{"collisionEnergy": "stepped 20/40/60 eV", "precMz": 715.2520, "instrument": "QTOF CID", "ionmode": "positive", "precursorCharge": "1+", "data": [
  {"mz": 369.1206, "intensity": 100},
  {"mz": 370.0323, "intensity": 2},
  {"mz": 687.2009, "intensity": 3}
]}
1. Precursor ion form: [2M+Na]+
2. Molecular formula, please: C16H18F4N2O2
